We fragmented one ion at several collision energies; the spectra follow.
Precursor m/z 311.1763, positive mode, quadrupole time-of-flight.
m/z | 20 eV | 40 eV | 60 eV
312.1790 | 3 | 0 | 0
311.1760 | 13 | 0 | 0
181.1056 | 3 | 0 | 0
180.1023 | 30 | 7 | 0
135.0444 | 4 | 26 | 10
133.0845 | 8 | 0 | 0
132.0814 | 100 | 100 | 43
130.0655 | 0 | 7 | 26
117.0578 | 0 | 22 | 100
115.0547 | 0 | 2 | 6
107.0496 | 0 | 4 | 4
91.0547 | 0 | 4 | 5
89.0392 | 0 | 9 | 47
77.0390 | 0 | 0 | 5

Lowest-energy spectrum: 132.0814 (C9H10N+) on top. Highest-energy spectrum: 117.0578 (C8H7N+) on top.
Adduct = [M+H]+
Fragments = 180.1023 C10H14NO2+; 135.0444 C8H7O2+; 132.0814 C9H10N+; 130.0655 C9H8N+; 117.0578 C8H7N+; 89.0392 C7H5+
Formula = C19H22N2O2
Smiles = C1CCC(N(CC)C(=O)c2cccc(CO)c2)c2ncccc21
